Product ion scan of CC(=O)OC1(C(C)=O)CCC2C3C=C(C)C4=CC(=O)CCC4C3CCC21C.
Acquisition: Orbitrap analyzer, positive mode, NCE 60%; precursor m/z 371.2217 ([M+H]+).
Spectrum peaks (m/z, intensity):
mz:43.018 ab:89 / mz:131.085 ab:50 / mz:133.101 ab:68 / mz:157.101 ab:49 / mz:173.096 ab:78 / mz:195.117 ab:82 / mz:209.132 ab:50 / mz:253.158 ab:100
